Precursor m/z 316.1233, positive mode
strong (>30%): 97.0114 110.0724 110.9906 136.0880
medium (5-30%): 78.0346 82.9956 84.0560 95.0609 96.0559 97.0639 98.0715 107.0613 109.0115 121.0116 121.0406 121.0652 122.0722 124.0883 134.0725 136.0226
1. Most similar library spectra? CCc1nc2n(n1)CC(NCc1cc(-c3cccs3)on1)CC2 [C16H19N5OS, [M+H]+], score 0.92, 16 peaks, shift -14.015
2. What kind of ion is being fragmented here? [M+H]+
3. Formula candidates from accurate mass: C15H17N5OS (+2.0 ppm), C12H15F2N5O3 (+5.5 ppm), C9H20Cl2FN7 (+6.0 ppm), C10H17F4N5S (+6.2 ppm), C11H19F2NO7 (+9.7 ppm); 43 CHNOPSFCl formulas within 10 ppm
4. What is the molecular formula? C15H17N5OS
5. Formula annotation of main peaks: 136.0880 C7H10N3+, 134.0725 C7H8N3+, 110.0724 C5H8N3+
6. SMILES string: Cc1nc2n(n1)CC(NCc1cc(-c3cccs3)on1)CC2
7. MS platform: Bruker timsTOF Pro 2
8. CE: 60 eV
9. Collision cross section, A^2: 171.9
